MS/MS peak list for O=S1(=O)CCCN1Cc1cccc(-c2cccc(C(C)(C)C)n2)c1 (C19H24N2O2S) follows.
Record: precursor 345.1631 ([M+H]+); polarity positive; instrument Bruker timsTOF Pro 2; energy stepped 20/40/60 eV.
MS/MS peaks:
(182.097,0.06)
(195.104,0.04)
(208.113,0.03)
(209.121,0.12)
(210.128,0.17)
(223.134,0.03)
(224.144,0.20)
(225.152,0.63)
(253.171,0.48)
(345.164,1.00)
CCS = 177.7
